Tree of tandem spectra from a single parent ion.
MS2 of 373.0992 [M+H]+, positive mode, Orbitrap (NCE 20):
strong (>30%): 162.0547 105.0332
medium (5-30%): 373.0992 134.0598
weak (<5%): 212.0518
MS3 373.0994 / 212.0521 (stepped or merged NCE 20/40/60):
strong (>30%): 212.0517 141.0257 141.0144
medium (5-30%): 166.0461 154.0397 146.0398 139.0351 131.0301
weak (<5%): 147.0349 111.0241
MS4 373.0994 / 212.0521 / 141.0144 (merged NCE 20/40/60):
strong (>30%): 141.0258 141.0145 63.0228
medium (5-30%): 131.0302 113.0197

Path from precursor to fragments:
C19H15F2N2O4+, minus C9H7NO2 gives C10H8F2NO2+
{"formula": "C19H14F2N2O4", "smiles": "Fc1cc(F)ccc1-c1cc(COC(=O)CNC(=O)c2ccccc2)no1"}
